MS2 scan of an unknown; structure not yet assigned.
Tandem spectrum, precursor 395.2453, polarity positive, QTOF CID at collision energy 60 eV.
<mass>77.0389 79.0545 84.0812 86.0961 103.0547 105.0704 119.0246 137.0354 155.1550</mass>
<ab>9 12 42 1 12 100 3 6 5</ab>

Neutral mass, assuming [M+H]+: 395.2453 - 1.0073 = 394.2380 Da.
Neutral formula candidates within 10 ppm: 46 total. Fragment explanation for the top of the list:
C20H31FN4O3 0.0 ppm, 99%
C21H35N2O3P -1.3 ppm, 99%
C22H35ClN2O2 -1.7 ppm, 99%
C23H30N4O2 +2.9 ppm, 99%
Coverage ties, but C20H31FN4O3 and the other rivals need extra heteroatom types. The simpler C23H30N4O2 is right (+2.9 ppm; RDBE 11).
Identify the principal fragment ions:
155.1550 C9H19N2+, loss of C14H12N2O2
137.0354 C6H5N2O2+, loss of C17H26N2
119.0246 C6H3N2O+, loss of C17H28N2O
105.0704 C8H9+, loss of C15H22N4O2
103.0547 C8H7+, loss of C15H24N4O2
84.0812 C5H10N+, loss of C18H21N3O2
79.0545 C6H7+, loss of C17H24N4O2
77.0389 C6H5+, loss of C17H26N4O2; phenyl
Here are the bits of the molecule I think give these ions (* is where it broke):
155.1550 *N1CCC(CN2CCCC2)C1
137.0354 *Oc1ccc(NC(*)=O)cn1
119.0246 *C(=O)Nc1ccc(*)nc1
105.0704 *CCc1ccccc1
Solution: N-[6-(2-phenylethoxy)pyridin-3-yl]-3-[(pyrrolidin-1-yl)methyl]pyrrolidine-1-carboxamide (C23H30N4O2), SMILES C1CCCN1CC1CCN(C(=O)Nc2ccc(OCCc3ccccc3)nc2)C1.
